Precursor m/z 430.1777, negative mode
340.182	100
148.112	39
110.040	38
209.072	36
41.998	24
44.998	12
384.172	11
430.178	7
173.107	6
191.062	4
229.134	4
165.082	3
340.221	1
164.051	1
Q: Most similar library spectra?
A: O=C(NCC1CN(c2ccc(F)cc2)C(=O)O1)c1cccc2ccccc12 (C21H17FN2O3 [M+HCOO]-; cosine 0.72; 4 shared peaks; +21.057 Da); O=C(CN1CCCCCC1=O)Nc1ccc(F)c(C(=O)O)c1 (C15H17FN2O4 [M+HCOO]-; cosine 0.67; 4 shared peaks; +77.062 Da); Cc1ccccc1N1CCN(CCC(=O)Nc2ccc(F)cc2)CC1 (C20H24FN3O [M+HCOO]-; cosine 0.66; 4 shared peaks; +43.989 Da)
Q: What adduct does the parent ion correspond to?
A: [M+HCOO]-
Q: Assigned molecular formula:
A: C21H24FN3O3
Q: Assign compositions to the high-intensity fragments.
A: 340.182 C20H23FN3O-, 148.112 C10H14N-, 110.040 C6H5FN-, 44.998 CHO2-, 41.998 CNO-
Q: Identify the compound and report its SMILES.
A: CC(C)(C)c1ccc(NC(=O)NCC2CN(c3ccc(F)cc3)C(=O)O2)cc1
Q: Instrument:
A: Orbitrap ID-X
Q: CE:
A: stepped or merged NCE 15/20/60
